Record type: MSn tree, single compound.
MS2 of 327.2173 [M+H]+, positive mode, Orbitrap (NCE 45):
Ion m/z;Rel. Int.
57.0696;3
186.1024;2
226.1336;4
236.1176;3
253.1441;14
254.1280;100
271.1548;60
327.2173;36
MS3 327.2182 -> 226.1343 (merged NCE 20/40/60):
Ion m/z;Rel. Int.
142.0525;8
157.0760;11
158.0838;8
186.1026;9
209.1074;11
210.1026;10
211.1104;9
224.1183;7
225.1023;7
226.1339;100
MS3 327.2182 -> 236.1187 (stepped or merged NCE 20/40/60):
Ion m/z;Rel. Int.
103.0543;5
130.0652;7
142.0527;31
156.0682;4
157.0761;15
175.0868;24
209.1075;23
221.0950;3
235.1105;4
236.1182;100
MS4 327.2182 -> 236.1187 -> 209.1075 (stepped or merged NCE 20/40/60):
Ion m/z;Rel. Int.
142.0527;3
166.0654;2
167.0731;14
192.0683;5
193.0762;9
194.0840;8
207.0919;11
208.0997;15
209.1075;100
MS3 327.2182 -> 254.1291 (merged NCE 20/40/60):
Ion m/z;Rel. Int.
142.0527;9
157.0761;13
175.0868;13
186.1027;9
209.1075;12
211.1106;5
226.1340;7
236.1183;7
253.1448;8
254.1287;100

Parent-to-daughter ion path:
C19H27N4O+ -(C5H11NO)-> C14H16N3+
C19H27N4O+ -(C4H13NO)-> C15H14N3+ -(CHN)-> C14H13N2+
C19H27N4O+ -(C4H11N)-> C15H16N3O+
Q: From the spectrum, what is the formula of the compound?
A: C19H26N4O
Q: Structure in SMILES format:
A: Cc1cc(C)c2ccc(N3CCC(C(=O)NC(C)(C)C)C3)nc2n1
Q: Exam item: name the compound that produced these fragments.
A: N-tert-butyl-1-(5,7-dimethyl-1,8-naphthyridin-2-yl)pyrrolidine-3-carboxamide
